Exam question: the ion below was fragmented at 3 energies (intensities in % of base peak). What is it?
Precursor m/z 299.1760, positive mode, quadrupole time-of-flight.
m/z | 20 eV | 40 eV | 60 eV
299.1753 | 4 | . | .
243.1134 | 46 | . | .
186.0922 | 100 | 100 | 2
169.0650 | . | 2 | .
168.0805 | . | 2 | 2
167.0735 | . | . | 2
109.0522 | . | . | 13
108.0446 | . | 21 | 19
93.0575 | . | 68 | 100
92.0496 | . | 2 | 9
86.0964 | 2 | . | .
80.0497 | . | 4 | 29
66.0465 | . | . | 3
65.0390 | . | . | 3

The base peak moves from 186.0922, C12H12NO+, at the lowest energy to 93.0575, C6H7N+, at the highest.
1. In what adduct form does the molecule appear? [M+H]+
2. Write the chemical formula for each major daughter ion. 243.1134 C14H15N2O2+, 186.0922 C12H12NO+, 109.0522 C6H7NO+, 108.0446 C6H6NO+, 93.0575 C6H7N+, 80.0497 C5H6N+
3. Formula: C18H22N2O2
4. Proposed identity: 2-(tert-butylamino)-N-(2-phenoxyphenyl)acetamide
5. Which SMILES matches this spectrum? CC(C)(C)NCC(=O)Nc1ccccc1Oc1ccccc1
